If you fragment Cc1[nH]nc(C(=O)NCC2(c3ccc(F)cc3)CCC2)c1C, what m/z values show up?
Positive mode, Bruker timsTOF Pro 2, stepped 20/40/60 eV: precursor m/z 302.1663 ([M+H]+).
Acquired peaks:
Peak m/z	I(rel)	ion
83.0297	0.05
109.0453	0.72	C7H6F+
123.0558	1.00	C6H7N2O+
140.0824	0.15	C6H10N3O+
163.0922	0.13	C11H12F+
302.1669	0.17	C17H21FN3O+
Collision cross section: 170.7
